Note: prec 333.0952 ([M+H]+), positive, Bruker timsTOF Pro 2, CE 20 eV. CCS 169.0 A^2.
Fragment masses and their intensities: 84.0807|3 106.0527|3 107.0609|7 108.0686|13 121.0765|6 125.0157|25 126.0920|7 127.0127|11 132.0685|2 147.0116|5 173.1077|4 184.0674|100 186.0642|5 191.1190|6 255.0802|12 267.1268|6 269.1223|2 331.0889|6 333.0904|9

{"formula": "C13H20N2O4S2", "smiles": "CS(C)(=O)=Nc1ccccc1NS(=O)(=O)CC1CCCO1", "name": "N-(2-{[dimethyl(oxo)-lambda6-sulfanylidene]amino}phenyl)-1-(oxolan-2-yl)methanesulfonamide"}
